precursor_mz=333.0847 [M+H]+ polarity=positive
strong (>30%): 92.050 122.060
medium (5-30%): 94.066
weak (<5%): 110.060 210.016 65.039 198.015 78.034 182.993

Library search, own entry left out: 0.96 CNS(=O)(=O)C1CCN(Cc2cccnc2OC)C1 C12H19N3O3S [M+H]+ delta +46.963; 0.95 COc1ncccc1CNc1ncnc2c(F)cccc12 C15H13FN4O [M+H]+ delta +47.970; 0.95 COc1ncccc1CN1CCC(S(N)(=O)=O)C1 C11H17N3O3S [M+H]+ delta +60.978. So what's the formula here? C15H16N4OS2. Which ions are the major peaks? 122.060 C7H8NO+, 94.066 C6H8N+, 92.050 C6H6N+. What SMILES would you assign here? c1(-c2cccs2)nnc(SCc2cccnc2OC)n1CC. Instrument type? Bruker timsTOF Pro 2. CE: 40 eV. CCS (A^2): 174.1.
